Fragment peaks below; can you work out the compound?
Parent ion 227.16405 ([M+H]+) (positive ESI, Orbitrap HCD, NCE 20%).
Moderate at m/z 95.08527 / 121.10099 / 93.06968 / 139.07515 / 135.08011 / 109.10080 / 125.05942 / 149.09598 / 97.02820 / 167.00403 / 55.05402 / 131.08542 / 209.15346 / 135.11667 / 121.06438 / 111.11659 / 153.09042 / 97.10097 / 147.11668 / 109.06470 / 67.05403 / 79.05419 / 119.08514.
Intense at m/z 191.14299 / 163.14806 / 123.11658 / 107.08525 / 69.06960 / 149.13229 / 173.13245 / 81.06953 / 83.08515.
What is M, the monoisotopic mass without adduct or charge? 226.1569
State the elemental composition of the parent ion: C13H23O3+
Major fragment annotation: 191.14299 C13H19O+, 163.14806 C12H19+, 123.11658 C9H15+
Fragment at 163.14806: C12H19+
Which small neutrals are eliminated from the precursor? H4O2 (two waters) to 191.14299
Molecular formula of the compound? C13H22O3
Rings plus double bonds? 3
Compound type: Fatty alcohols
Which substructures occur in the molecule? lactone; alcohol
Structure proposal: CC(O)C(C)CCCCCC1C=CC(=O)O1
Which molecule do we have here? (2S)-2-[(6S)-7-hydroxy-6-methyloctyl]-2H-furan-5-one
